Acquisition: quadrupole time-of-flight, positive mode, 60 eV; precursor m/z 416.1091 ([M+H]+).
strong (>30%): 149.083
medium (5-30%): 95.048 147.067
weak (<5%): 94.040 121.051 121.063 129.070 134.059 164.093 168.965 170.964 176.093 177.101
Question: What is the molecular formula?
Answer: C19H22BrN5O
Question: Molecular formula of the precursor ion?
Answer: C19H23BrN5O+
Question: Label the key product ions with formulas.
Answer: 149.083 C7H9N4+; 147.067 C7H7N4+; 95.048 C6H7O+
Question: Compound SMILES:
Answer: CCc1nnc2ccc(NCC3(c4cccc(Br)c4)CCOCC3)nn12
